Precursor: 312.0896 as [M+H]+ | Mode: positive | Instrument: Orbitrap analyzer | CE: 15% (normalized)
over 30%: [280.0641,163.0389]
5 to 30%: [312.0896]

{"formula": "C14H17NO5S", "precursor_ion": "C14H18NO5S+", "fragments": "280.0641 C13H14NO4S+, 163.0389 C9H7O3+", "smiles": "C(=O)(c1ccccc1C(=O)OC)N1CCC(S(C)(=O)=O)C1"}
